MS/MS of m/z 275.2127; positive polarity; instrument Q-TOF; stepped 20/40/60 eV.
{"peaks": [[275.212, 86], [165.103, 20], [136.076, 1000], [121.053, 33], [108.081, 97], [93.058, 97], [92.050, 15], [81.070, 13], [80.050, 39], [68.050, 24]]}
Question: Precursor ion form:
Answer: [M+H-H2O]+
Question: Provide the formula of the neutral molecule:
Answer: C17H28N2O2
Question: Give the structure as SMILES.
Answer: CC(C)c1[nH]ccc1C(=O)NCC(C)(C)C1(O)CCCC1
